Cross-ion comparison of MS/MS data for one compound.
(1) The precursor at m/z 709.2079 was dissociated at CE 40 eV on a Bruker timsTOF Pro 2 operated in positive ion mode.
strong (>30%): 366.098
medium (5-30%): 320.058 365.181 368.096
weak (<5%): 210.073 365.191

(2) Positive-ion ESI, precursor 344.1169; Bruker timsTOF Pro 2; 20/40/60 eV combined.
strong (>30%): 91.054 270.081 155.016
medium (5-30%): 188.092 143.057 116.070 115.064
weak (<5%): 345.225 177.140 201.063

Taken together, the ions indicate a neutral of 343.1093 from 709.2079 as [2M+Na]+, 343.1096 from 344.1169 as [M+H]+.
- What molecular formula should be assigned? C15H21NO6S
- Fragmentation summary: from the [2M+Na]+ precursor, 366.098 C15H21NNaO6S+
- Top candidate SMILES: CCOC(=O)C(C(=O)OCC)N(C)S(=O)(=O)c1ccc(C)cc1
